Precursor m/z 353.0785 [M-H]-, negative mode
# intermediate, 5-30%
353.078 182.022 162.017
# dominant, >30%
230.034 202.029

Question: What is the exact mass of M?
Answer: 354.0852
Question: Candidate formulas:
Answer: C14H10F4N6O (+1.6 ppm), C13H20FO8P (-6.2 ppm), C14H24FO3PS2 (-8.7 ppm), C10H21F2O9P (-9.5 ppm); 127 CHNOPSFCl formulas within 10 ppm
Question: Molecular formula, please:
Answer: C14H10F4N6O
Question: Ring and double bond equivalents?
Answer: 11
Question: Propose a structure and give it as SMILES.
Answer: Cn1cc(NC(=O)c2nnn(-c3ccc(F)cc3)c2C(F)(F)F)cn1
Question: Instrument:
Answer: Bruker timsTOF Pro 2
Question: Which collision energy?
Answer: 20 eV
Question: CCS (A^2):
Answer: 173.8
